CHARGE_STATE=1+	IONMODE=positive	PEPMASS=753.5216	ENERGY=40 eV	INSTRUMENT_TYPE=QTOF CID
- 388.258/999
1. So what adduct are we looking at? [2M+Na]+
2. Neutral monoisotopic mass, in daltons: 365.2678
3. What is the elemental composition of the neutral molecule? C20H35N3O3
4. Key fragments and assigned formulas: 388.258 C20H35N3NaO3+
